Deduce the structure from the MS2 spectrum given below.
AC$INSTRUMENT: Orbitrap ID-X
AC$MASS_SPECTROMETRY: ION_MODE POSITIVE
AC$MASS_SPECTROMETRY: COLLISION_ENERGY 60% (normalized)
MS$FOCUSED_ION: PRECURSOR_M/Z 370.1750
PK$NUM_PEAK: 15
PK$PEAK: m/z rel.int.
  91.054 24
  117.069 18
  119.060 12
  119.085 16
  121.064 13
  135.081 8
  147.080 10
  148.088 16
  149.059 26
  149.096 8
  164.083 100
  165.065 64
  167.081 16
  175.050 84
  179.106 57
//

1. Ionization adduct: [M+H]+
2. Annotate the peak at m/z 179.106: C11H15O2+
3. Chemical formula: C20H23N3O4
4. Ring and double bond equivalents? 11
5. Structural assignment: Cn1c(=O)[nH]c2ccc(C(=O)NC(C)c3cc(OC)c(OC)cc3C)cc21
